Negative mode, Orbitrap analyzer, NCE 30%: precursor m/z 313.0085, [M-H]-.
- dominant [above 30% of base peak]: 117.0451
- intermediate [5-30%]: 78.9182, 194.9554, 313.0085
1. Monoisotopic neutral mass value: 314.0167
2. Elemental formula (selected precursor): C14H10BrN4-
3. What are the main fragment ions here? 78.9182 Br-
4. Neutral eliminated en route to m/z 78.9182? C14H10N4
5. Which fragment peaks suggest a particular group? 78.9182 = bromide
6. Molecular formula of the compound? C14H11BrN4
7. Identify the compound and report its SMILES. Nc1c(-c2ccc(Br)cc2)nnn1-c1ccccc1
8. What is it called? 4-(4-bromophenyl)-1-phenyl-1H-1,2,3-triazol-5-amine
